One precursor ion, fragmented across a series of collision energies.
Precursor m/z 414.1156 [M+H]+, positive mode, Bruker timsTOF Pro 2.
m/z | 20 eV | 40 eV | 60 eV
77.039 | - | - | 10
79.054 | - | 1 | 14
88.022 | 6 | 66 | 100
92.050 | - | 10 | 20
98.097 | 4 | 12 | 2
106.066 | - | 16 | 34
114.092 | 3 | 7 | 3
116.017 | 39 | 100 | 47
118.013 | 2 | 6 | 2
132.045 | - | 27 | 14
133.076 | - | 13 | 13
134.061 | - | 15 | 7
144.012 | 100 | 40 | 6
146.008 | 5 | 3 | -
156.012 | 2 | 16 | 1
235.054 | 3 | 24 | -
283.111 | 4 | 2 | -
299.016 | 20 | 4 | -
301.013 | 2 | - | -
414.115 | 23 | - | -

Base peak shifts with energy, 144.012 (C5H6NO2S+) first, then 88.022 (C3H6NS+) at the top of the ramp.
1. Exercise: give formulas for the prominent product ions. 299.016 C11H11N2O4S2+, 235.054 C11H11N2O2S+, 156.012 C6H6NO2S+, 144.012 C5H6NO2S+, 134.061 C8H8NO+, 133.076 C8H9N2+, 132.045 C8H6NO+, 116.017 C4H6NOS+
2. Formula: C17H23N3O5S2
3. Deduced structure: CC1CN(S(=O)(=O)c2ccc(NC(=O)CN3CSCC3=O)cc2)CC(C)O1
